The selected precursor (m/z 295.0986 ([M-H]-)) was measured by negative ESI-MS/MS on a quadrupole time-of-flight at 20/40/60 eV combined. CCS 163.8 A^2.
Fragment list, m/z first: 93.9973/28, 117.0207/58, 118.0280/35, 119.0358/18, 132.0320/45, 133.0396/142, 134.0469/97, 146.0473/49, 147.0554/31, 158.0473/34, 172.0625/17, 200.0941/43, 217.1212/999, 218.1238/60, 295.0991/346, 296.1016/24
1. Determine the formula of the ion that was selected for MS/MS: C11H15N6O2S-
2. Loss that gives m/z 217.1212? CH2O2S
3. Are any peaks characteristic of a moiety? 134.0469 = deprotonated adenine
4. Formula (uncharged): C11H16N6O2S
5. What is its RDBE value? 7
6. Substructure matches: sulfonamide; pyrrolidine; imidazole; pyrimidine
7. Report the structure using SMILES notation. c12ncnc(NCC3CCCN3S(C)(=O)=O)c1[nH]cn2
